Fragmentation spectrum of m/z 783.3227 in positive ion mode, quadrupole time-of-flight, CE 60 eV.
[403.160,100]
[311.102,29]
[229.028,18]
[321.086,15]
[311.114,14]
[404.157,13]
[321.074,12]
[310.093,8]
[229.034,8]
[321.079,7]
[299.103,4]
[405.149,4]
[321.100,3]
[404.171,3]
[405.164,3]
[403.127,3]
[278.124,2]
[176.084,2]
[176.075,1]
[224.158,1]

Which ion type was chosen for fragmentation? [2M+Na]+
Neutral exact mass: 380.1671
Empirical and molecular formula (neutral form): C21H24N4OS
Molecular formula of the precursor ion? C42H48N8NaO2S2+
Label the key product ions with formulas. 321.079 C15H14N4NaOS+
Hydrogen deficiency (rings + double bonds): 12
What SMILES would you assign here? COc1ccc(-c2nnc(SCc3cccnc3)n2C2CCCCC2)cc1
